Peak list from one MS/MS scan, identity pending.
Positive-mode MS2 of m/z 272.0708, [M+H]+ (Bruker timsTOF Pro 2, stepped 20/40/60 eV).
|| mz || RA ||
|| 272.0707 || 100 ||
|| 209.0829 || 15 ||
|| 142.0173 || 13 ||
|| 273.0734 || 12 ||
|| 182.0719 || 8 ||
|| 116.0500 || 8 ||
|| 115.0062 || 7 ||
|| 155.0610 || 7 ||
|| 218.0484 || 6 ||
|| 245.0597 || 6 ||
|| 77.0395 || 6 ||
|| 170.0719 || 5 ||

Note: [M+H]+ assumed; M = 272.0708 - 1.0073 = 271.0635 Da.
My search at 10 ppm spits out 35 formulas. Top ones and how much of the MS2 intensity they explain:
C9H11FN5O2P +0.3 ppm, 74%
C8H7F2N7O2 +2.2 ppm, 67%
C13H10ClN5 +3.9 ppm, 82%
C6H12F2N5O3P -3.9 ppm, 49%
Selected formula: C13H10ClN5 (error +3.9 ppm, RDBE 11).
Going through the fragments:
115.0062 C4H4ClN2+, loss of C9H7N3
77.0395 C6H5+, loss of C7H6ClN5; phenyl
Here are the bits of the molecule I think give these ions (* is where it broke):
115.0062 *c1ncncc1Cl
77.0395 *c1ccccc1
Best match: 5-chloro-N-(1-phenyl-1H-pyrazol-4-yl)pyrimidin-4-amine (C13H10ClN5), SMILES Clc1cncnc1Nc1cnn(-c2ccccc2)c1
